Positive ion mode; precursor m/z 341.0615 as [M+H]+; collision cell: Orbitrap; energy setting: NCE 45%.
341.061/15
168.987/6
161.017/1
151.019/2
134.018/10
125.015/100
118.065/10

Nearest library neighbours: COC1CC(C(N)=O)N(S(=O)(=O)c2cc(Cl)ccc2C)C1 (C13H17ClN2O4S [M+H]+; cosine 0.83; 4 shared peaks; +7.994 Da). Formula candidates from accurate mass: C9H17ClN6O2S2 (-0.2 ppm), C17H13ClN4S (-2.1 ppm), C11H15Cl2F5N2 (+2.9 ppm); 58 CHNOPSFCl formulas within 5 ppm. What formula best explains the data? C17H13ClN4S. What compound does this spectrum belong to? 6-(3-chlorobenzyl)-3-(4-methylphenyl)[1,2,4]triazolo[3,4-b][1,3,4]thiadiazole. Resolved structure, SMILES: c1c(Cl)cccc1Cc1nn2c(-c3ccc(C)cc3)nnc2s1.
